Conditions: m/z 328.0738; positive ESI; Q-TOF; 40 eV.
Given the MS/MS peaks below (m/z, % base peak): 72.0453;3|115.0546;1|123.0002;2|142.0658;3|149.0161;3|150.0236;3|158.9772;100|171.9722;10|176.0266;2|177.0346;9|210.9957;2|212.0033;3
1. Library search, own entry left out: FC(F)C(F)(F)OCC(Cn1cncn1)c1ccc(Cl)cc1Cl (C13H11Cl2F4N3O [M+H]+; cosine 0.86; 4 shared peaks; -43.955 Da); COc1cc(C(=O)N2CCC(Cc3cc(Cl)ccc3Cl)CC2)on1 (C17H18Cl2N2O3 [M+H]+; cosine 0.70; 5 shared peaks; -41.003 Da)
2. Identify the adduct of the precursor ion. [M+H]+
3. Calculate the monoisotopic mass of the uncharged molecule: 327.0654
4. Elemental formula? C13H15Cl2N5O
5. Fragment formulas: 158.9772 C7H5Cl2+
6. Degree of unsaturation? 8
7. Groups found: urea, benzene ring, aryl chloride
8. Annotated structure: CN(C)C(=O)NCc1cn(Cc2c(Cl)cccc2Cl)nn1
9. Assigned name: 1-({1-[(2,6-dichlorophenyl)methyl]-1H-1,2,3-triazol-4-yl}methyl)-3,3-dimethylurea
